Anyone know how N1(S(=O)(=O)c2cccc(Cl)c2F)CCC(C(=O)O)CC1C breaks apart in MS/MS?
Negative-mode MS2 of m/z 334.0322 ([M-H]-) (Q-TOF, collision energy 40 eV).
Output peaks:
96.082 14 C6H10N-
111.000 9 C6H4Cl-
128.991 100 C6H3ClF-
174.962 32 C6H4ClO2S-
187.960 27
192.954 28 C6H3ClFO2S-
207.964 36 C6H4ClFNO2S-
270.037 11
